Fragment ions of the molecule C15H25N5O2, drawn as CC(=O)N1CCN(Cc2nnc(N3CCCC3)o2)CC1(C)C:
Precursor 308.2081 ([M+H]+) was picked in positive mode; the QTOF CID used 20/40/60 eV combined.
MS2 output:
[
70.066 [3]
84.069 [3]
84.081 [10]
86.061 [7]
96.081 [4]
98.060 [35]
98.097 [10]
127.123 [48]
140.107 [33]
152.082 [100]
169.134 [71]
266.198 [13]
308.209 [5]
]
Ion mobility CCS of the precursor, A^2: 179.0
